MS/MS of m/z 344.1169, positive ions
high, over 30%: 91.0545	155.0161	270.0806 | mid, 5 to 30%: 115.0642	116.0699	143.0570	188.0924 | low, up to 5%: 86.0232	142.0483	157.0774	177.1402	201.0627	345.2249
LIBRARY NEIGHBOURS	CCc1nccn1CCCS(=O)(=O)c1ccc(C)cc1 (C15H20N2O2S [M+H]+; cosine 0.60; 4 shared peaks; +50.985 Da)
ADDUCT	[M+H]+
FORMULA	C15H21NO6S
SMILES	O=S(=O)(c1ccc(C)cc1)N(C)C(C(=O)OCC)C(=O)OCC
INSTRUMENT	Bruker timsTOF Pro 2
COLLISION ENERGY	stepped 20/40/60 eV
CCS	183.7
